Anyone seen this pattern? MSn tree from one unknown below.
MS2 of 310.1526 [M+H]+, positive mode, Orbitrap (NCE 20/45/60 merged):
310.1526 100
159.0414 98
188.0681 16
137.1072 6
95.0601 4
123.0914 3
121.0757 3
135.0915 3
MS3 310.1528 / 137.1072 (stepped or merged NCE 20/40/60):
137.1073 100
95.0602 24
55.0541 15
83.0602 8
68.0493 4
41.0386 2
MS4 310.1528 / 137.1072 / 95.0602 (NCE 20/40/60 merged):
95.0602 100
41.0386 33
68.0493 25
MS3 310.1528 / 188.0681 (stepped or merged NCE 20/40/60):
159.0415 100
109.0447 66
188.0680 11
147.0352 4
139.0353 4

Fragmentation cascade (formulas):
C16H19F3N3+, minus C8H6F3N gives C8H13N2+, minus C3H6 gives C5H7N2+
C16H19F3N3+, minus C7H10N2 gives C9H9F3N+
- What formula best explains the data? C16H18F3N3
- Identify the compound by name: 4-methyl-1-[(1-{[4-(trifluoromethyl)phenyl]methyl}azetidin-3-yl)methyl]-1H-pyrazole
- Please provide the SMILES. Cc1cnn(CC2CN(Cc3ccc(C(F)(F)F)cc3)C2)c1
